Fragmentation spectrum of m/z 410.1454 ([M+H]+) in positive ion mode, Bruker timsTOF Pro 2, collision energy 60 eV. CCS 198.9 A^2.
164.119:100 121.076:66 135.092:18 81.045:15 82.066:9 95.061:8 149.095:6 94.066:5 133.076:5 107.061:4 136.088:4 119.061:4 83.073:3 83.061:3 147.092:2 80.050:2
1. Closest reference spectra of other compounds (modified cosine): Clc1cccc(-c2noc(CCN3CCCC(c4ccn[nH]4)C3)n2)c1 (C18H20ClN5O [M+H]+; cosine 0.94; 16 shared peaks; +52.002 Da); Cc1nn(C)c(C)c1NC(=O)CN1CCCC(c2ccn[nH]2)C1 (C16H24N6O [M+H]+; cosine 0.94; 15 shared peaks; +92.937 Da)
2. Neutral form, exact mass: 409.1373
3. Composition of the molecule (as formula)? C21H20FN5OS
4. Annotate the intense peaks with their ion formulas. 164.119 C9H14N3+, 121.076 C7H9N2+, 82.066 C5H8N+
5. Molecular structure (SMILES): O=c1[nH]c(CN2CCCC(c3ccn[nH]3)C2)nc2cc(-c3ccc(F)cc3)sc12
